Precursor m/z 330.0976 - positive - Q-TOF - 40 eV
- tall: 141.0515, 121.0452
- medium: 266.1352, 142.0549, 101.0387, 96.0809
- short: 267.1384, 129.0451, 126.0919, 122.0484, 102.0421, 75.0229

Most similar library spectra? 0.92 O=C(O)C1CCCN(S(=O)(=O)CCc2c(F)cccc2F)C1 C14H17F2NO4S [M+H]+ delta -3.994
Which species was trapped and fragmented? [M+H-H2O]+
Molecular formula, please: C15H19F2NO4S
Can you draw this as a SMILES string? Fc1cccc(F)c1CCS(=O)(=O)N1CCCC(CC(=O)O)C1
